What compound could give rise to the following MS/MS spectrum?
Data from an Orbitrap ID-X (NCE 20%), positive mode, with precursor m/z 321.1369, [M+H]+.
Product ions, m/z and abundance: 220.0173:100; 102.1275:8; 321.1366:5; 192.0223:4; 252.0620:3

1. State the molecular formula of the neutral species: C15H20N4O2S
2. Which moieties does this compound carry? amide, thioether, pyridine
3. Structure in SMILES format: O=c1nc(SCC(=O)N(C(C)C)C(C)C)nc2ccccn12
